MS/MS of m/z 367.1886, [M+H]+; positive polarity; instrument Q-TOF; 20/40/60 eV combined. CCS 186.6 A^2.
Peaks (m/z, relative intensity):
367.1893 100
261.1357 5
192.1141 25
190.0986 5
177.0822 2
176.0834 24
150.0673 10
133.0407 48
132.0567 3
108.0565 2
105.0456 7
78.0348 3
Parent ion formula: C19H23N6O2+
m/z 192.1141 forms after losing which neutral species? C9H9N3O
Which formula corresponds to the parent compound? C19H22N6O2
Anyone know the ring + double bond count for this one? 12
Annotation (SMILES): Cn1cc(C#N)cc1C(=O)N1CCOC(c2ccnc(N3CCCC3)n2)C1
